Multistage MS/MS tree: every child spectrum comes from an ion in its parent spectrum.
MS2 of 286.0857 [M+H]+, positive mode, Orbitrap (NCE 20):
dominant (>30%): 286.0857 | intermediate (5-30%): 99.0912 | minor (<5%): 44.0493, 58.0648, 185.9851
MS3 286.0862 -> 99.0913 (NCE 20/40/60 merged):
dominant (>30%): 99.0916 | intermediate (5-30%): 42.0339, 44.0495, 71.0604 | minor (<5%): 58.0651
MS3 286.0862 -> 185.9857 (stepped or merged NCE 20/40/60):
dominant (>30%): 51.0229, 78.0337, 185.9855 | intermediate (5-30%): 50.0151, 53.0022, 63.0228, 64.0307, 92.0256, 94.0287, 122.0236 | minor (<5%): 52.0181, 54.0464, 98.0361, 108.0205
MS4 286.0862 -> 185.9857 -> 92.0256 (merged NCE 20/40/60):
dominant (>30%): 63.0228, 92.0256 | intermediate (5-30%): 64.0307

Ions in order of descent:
C11H16N3O4S+ -(C6H5NO4S)-> C5H11N2+
C11H16N3O4S+ -(C5H12N2)-> C6H4NO4S+ -(NO3S)-> C6H4O+
{"formula": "C11H15N3O4S", "smiles": "O=[N+]([O-])c1ccccc1S(=O)(=O)N1CCCNCC1"}
